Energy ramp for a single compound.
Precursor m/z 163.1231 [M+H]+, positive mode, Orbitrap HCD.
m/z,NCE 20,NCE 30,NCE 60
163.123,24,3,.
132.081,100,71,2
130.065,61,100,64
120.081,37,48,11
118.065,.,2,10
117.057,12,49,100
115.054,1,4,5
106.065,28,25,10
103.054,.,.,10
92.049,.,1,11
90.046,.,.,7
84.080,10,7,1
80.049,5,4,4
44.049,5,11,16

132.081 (C9H10N+) rules the low-energy spectrum, and 117.057 (C8H7N+) rules the high-energy one.
What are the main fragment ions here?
132.081 C9H10N+, 130.065 C9H8N+, 120.081 C8H10N+, 117.057 C8H7N+, 106.065 C7H8N+, 103.054 C8H7+, 84.080 C5H10N+, 44.049 C2H6N+
Elemental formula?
C10H14N2
What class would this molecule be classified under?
Pyridines and derivatives
Candidate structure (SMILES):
CNCCC=Cc1cccnc1
Name:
Metanicotine
